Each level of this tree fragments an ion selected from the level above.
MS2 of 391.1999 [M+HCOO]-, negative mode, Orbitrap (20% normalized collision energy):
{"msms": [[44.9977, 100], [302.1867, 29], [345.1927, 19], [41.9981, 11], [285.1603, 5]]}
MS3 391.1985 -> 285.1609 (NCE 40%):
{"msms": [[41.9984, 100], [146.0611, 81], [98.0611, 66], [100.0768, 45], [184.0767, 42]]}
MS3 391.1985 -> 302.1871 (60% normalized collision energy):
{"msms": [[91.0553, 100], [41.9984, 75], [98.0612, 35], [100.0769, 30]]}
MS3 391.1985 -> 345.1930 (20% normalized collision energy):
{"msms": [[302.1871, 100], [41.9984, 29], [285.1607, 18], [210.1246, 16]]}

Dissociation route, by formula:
C19H27N4O5- -(C2H6N2O3)-> C17H21N2O2-
C19H27N4O5- -(C2H3NO3)-> C17H24N3O2-
C19H27N4O5- -(CH2O2)-> C18H25N4O3-
FORMULA	C18H26N4O3
SMILES	NC(=O)NC(Cc1ccccc1)C(=O)NCC1CN2CCCC2CO1
